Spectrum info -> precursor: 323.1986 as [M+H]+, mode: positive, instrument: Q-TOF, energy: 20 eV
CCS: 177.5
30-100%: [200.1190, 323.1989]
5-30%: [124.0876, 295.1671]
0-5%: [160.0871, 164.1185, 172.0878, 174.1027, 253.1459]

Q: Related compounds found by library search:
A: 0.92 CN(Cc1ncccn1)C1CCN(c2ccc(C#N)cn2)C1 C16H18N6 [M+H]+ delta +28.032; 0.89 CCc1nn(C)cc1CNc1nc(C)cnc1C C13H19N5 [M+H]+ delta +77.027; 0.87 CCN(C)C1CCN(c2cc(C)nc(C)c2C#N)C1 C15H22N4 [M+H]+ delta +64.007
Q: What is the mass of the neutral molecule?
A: 322.1906
Q: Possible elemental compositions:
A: C20H25F3 (+1.5 ppm), C18H22N6 (+2.3 ppm), C13H28FN4O2P (-6.4 ppm), C11H27N6O3P (+9.6 ppm); 25 CHNOPSFCl formulas within 10 ppm
Q: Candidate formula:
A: C18H22N6
Q: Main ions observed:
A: 295.1671 C16H19N6+, 200.1190 C12H14N3+, 124.0876 C6H10N3+
Q: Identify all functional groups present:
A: tertiary amine, nitrile, pyridine, pyrrolidine, pyrimidine
Q: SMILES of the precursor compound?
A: c1cnc(CN(C)C2CCN(c3cc(C)nc(C)c3C#N)C2)nc1
